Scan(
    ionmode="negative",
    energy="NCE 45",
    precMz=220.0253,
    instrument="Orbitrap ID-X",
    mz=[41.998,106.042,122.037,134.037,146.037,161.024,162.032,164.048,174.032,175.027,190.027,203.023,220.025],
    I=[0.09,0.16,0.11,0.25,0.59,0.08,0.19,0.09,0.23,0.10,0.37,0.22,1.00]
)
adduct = [M-H]-
candidate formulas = C10H7NO5 (+0.7 ppm), C8H9F2NO2S (+1.7 ppm), C11H11NS2 (-3.2 ppm), C5H10F3NO3S (-3.5 ppm), C5H8ClN5O3 (+4.6 ppm); 7 CHNOPSFCl formulas within 5 ppm
formula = C10H7NO5
fragments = 203.023 C10H5NO4-; 190.027 C10H6O4-; 175.027 C9H5NO3-; 174.032 C10H6O3-; 162.032 C9H6O3-; 161.024 C9H5O3-; 146.037 C9H6O2-; 134.037 C8H6O2-
neutral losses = NO (nitric oxide) to 190.027; NO2 (a nitro radical) to 174.032
rdbe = 8
smiles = Cc1cc(=O)oc2c([N+](=O)[O-])c(O)ccc12
